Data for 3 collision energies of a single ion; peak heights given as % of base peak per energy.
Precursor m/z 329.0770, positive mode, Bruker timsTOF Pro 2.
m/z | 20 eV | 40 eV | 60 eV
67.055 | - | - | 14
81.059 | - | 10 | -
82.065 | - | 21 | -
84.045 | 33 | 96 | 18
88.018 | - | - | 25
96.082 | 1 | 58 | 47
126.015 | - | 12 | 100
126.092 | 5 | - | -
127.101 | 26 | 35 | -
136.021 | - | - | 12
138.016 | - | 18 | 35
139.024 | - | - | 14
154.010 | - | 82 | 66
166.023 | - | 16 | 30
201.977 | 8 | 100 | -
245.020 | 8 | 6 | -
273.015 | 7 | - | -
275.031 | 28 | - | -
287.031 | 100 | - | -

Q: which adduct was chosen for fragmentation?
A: [M+H]+
Q: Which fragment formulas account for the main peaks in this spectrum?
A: 287.031 C11H9F2N2O3S+, 275.031 C10H9F2N2O3S+, 201.977 C7H2F2NO2S+, 138.016 C7H2F2N+, 127.101 C7H13NO+, 96.082 C6H10N+, 84.045 C4H6NO+, 82.065 C5H8N+
Q: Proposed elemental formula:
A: C14H14F2N2O3S
Q: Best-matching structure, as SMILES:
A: N#Cc1cc(F)c(S(=O)(=O)N2CCOC(C3CC3)C2)c(F)c1
